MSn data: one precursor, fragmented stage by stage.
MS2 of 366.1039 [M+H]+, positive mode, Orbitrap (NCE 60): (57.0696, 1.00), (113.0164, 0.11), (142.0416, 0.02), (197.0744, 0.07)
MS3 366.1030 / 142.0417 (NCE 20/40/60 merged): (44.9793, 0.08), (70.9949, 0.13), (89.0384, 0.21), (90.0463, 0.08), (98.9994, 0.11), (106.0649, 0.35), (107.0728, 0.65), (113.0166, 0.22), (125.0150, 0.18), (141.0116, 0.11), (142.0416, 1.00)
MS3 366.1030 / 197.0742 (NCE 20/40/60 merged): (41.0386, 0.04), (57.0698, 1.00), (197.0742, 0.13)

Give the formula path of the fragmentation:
C17H21ClN3O2S+, minus C10H12N2O2S gives C7H9ClN+
C17H21ClN3O2S+, minus C8H8ClNO gives C9H13N2OS+
1. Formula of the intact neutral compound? C17H20ClN3O2S
2. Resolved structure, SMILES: Cc1ccc(NC(=O)Cc2csc(NC(=O)C(C)(C)C)n2)cc1Cl
